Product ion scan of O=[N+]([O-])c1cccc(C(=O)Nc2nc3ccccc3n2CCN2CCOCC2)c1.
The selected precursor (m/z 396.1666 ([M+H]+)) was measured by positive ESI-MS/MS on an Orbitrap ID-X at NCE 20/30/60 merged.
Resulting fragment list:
114.0911:999[C6H12NO+] 70.0649:174[C4H8N+] 396.1680:82[C20H22N5O4+] 309.0988:80[C16H13N4O3+] 150.0186:79[C7H4NO3+] 84.0805:65[C5H10N+] 42.0337:41[C2H4N+] 86.0962:23[C5H12N+]
